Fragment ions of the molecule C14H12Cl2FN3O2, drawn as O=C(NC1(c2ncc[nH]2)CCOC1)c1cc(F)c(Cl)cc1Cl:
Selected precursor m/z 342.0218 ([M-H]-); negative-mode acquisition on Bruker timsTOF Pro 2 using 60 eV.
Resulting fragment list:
high [above 30% of base peak]: m/z 107.061
mid [5-30%]: m/z 106.052	133.039	135.055
low [below 5%]: m/z 67.030	105.046
Collision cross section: 171.5
